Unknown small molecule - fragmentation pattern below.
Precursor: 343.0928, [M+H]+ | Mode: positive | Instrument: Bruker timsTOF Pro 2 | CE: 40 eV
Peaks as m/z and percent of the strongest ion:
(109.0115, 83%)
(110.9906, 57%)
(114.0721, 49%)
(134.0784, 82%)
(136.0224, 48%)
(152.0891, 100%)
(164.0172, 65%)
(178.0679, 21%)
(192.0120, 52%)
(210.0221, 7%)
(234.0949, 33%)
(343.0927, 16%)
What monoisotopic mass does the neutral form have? 342.0850. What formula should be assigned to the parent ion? C15H17F2N2O3S+. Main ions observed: 178.0679 C7H10F2NO2+; 152.0891 C6H12F2NO+; 134.0784 C6H10F2N+; 114.0721 C6H9FN+. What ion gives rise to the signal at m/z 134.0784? C6H10F2N+. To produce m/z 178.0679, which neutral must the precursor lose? C8H7NOS. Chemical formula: C15H16F2N2O3S. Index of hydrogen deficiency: 8. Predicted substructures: amide, alcohol, piperidine, thiophene. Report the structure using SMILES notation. O=C(Cc1coc(-c2cccs2)n1)N1CCC(O)(C(F)F)CC1.
